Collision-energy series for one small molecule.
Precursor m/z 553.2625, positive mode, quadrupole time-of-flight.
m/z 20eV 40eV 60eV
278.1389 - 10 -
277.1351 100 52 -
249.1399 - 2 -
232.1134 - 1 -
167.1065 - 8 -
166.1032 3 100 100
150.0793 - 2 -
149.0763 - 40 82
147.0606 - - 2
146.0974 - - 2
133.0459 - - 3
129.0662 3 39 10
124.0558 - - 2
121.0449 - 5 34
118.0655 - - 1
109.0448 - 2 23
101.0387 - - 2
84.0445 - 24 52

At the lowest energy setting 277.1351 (C15H18FN2O2+) is the base peak; at the highest, 166.1032 (C10H13FN+) is.
1. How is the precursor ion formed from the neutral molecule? [2M+H]+
2. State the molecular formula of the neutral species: C15H17FN2O2
3. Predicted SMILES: O=C1CCC(C(=O)NCC2(c3ccc(F)cc3)CC2)N1
4. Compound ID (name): (2R)-N-{[1-(4-fluorophenyl)cyclopropyl]methyl}-5-oxopyrrolidine-2-carboxamide
